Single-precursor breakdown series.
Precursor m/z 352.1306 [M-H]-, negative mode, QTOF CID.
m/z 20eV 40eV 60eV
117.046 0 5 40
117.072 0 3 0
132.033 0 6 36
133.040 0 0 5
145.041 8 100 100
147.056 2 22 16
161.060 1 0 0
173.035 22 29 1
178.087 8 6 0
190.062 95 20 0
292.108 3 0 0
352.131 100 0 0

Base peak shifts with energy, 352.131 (C19H18N3O4-) first, then 145.041 (C8H5N2O-) at the top of the ramp.
Annotated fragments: 190.062 C9H8N3O2-; 173.035 C9H5N2O2-; 147.056 C8H7N2O-; 145.041 C8H5N2O-; 132.033 C7H4N2O-; 117.046 C7H5N2-. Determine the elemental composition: C19H19N3O4. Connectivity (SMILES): Cc1ccc(C(CC(=O)O)NC(=O)Cn2c(=O)[nH]c3ccccc32)cc1. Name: 3-(4-methylphenyl)-3-[2-(2-oxo-2,3-dihydro-1H-1,3-benzodiazol-1-yl)acetamido]propanoic acid.
